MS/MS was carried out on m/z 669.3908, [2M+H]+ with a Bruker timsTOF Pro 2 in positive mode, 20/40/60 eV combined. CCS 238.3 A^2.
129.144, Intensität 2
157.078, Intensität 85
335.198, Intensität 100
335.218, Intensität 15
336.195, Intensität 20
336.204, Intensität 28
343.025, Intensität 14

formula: C19H22N6
precursor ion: C38H45N12+
fragments: 335.198 C19H23N6+
smiles: c1ccc(N2CCCC2CNCc2cnn(-c3ccccc3)c2)nn1
name: [(1-phenyl-1H-pyrazol-4-yl)methyl]({[1-(pyridazin-3-yl)pyrrolidin-2-yl]methyl})amine
